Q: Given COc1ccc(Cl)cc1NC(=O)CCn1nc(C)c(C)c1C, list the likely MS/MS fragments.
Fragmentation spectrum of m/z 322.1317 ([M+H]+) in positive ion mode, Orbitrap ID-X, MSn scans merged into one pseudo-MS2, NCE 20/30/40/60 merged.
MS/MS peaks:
+++ over 30%	55.0177 [C3H3O+],111.0915 [C6H11N2+],165.1023 [C9H13N2O+]
++ 5 to 30%	42.0338 [C2H4N+],70.0650,123.0915 [C7H11N2+],143.0131 [C9H3O2+],158.0366 [C7H9ClNO+],212.0475 [C10H11ClNO2+],322.1317 [C16H21ClN3O2+]
+ up to 5%	55.0542,95.0603 [C5H7N2+]
